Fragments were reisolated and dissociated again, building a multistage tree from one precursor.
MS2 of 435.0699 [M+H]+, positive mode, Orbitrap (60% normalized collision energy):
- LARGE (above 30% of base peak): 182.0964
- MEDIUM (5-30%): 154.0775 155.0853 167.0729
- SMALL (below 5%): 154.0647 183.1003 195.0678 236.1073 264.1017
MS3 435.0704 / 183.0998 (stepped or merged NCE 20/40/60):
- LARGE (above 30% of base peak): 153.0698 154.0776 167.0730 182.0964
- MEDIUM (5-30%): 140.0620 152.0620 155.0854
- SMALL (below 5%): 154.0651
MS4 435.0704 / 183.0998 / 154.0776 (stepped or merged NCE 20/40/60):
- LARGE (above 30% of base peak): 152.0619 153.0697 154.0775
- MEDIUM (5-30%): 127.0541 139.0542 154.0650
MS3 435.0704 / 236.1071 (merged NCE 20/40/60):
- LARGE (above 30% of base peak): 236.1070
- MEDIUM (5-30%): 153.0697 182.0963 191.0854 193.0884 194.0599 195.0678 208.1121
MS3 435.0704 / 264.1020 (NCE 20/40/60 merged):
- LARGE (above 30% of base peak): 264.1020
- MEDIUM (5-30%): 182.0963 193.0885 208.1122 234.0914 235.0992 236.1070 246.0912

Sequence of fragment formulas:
C23H20BrN2O2+, minus C7H6BrNO gives C16H14NO+
C23H20BrN2O2+, minus C6H6BrN gives C17H14NO2+
Which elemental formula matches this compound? C23H19BrN2O2. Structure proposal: O=C(Nc1ccccc1Br)C1CC(=O)N(c2ccc3c4c(cccc24)CC3)C1.
